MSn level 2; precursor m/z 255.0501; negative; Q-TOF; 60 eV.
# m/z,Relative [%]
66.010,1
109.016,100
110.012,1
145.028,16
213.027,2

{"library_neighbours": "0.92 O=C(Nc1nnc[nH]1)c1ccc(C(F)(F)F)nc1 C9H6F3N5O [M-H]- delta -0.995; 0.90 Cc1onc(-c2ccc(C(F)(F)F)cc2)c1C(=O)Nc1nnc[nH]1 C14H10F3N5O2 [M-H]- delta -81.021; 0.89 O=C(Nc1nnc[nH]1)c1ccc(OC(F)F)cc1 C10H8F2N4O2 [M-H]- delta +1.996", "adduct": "[M-H]-", "neutral_mass": "256.0572", "candidate_formulas": "C10H7F3N4O (+0.7 ppm), C7H9ClN8O (-5.5 ppm), C8H12F3N2O2P (-5.8 ppm); 27 CHNOPSFCl formulas within 10 ppm", "formula": "C10H7F3N4O", "smiles": "C(F)(F)(F)c1cccc(C(=O)Nc2nnc[nH]2)c1"}
